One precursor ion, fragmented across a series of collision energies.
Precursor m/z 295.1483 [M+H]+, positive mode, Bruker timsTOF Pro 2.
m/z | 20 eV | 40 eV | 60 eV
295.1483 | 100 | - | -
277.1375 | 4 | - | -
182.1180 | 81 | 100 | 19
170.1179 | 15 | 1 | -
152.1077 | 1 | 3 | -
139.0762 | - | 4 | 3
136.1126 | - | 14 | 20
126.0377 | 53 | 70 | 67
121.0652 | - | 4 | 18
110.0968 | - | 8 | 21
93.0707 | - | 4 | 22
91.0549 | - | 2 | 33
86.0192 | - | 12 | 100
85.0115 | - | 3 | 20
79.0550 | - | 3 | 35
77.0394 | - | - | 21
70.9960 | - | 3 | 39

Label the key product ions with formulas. 182.1180 C10H16NO2+, 170.1179 C9H16NO2+, 136.1126 C9H14N+, 126.0377 C6H8NS+, 121.0652 C8H9O+, 110.0968 C7H12N+, 93.0707 C7H9+, 91.0549 C7H7+. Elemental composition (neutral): C15H22N2O2S. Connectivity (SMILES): Cc1nc(CN2CC(C(=O)O)C3(CCCC3)C2)sc1C.
